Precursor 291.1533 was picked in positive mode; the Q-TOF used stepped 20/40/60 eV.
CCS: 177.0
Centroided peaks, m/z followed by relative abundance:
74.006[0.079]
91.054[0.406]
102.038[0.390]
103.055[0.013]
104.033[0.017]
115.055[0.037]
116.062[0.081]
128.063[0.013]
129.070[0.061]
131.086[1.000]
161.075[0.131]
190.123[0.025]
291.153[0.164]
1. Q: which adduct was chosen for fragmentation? [M+H]+
2. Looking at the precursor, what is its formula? C16H23N2OS+
3. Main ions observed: 161.075 C6H13N2OS+; 131.086 C10H11+; 129.070 C10H9+; 116.062 C9H8+; 115.055 C9H7+; 102.038 C4H8NS+; 91.054 C7H7+; 74.006 C2H4NS+
4. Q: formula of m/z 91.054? C7H7+
5. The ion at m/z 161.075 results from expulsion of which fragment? C10H10
6. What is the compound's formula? C16H22N2OS
7. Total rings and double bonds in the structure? 7
8. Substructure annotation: amide; secondary amine; thioether; benzene ring
9. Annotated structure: CC1CC(NC(=O)CC2CSCCN2)c2ccccc21
